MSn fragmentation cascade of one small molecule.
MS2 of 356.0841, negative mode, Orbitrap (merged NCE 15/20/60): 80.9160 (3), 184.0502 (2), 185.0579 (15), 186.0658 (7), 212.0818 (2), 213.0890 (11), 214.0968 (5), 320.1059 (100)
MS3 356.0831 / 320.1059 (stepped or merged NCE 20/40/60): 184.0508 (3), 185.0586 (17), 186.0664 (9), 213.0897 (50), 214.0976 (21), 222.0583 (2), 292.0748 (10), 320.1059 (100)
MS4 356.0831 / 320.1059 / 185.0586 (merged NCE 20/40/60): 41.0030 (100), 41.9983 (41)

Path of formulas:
C15H19ClN3O3S-, minus ClH gives C15H18N3O3S-, minus C5H11O2S gives C10H7N3O-
Q: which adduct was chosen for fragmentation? [M+Cl]-
What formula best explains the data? C15H19N3O3S
Canonical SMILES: CCCS(=O)(=O)Nc1cccc(-c2ccc(OCC)nn2)c1
